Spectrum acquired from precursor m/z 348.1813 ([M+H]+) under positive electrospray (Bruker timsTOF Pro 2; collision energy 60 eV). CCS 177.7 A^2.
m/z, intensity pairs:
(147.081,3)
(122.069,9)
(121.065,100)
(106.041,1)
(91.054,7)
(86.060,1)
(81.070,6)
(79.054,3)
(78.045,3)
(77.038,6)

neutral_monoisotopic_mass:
347.1733
Assign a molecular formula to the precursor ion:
C19H26NO5+
Fragment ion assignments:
147.081 C10H11O+; 121.065 C8H9O+; 91.054 C7H7+; 81.070 C6H9+; 77.038 C6H5+
Assignment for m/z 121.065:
C8H9O+
Product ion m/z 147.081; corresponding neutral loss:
C9H15NO4
Fingerprint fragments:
77.038 = phenyl
Formula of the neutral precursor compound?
C19H25NO5
What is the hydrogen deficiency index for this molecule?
8
Moieties:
carboxylic acid; amide; methoxy; benzene ring; morpholine
Give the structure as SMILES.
COc1ccc(C2(C(=O)N3CCOC(C(=O)O)C3)CCCCC2)cc1
What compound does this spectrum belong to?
4-[1-(4-methoxyphenyl)cyclohexanecarbonyl]morpholine-2-carboxylic acid
